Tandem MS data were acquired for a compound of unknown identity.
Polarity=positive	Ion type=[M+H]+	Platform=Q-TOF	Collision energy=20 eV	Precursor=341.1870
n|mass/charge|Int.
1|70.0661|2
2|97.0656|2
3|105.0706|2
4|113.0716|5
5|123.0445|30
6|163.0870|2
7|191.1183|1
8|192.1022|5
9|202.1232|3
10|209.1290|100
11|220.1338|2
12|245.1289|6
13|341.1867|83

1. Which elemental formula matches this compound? C20H24N2O3
2. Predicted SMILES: Cc1cc(C)c(C(=O)NC2CCN(C(=O)CCc3ccccc3)C2)o1
